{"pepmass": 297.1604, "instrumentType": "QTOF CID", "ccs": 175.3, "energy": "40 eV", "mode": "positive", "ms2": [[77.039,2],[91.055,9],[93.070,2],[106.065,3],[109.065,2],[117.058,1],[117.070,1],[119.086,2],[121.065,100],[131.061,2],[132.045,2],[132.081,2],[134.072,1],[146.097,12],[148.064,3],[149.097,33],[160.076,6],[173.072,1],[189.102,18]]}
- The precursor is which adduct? [M+H]+
- State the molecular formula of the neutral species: C18H20N2O2
- Structure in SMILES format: CCC(Nc1ccc2c(c1)C(=O)NC2)c1ccc(OC)cc1
- Assigned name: 6-{[1-(4-methoxyphenyl)propyl]amino}-2,3-dihydro-1H-isoindol-1-one
